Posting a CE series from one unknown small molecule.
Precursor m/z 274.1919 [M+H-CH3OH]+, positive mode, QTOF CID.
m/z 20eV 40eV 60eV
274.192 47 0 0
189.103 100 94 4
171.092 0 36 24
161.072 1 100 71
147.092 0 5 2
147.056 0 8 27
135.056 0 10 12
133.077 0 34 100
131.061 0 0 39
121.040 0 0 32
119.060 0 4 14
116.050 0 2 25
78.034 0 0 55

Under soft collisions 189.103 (C11H13N2O+) leads; under hard collisions 133.077 (C8H9N2+) leads.
fragments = 189.103 C11H13N2O+, 171.092 C11H11N2+, 133.077 C8H9N2+, 131.061 C8H7N2+, 119.060 C7H7N2+, 116.050 C8H6N+, 78.034 C5H4N+
formula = C17H27N3O2
smiles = Cc1cc(C)nc(C2CCN(C(=O)CC(O)C(C)C)CC2)n1
name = 1-[4-(4,6-dimethylpyrimidin-2-yl)piperidin-1-yl]-3-hydroxy-4-methylpentan-1-one
